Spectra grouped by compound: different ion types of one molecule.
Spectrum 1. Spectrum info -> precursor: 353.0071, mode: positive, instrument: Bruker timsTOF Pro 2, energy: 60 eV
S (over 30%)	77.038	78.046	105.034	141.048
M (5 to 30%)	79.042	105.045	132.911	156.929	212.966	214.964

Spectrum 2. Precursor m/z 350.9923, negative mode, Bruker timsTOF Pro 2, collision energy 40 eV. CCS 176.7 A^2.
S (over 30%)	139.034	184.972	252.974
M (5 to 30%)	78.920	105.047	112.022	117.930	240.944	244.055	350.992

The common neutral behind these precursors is 351.9998 from 353.0071 as [M+H]+, 351.9996 from 350.9923 as [M-H]-.
{"formula": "C13H13BrN4OS", "fragments": "from the [M-H]- precursor, 184.972 C6H6BrN2-, 139.034 C6H7N2S-, 112.022 C5H6NS-, 105.047 C6H5N2-, 78.920 Br-", "smiles": "O=C(Nc1nc2c(s1)CCC2)c1[nH]nc(C2CC2)c1Br"}
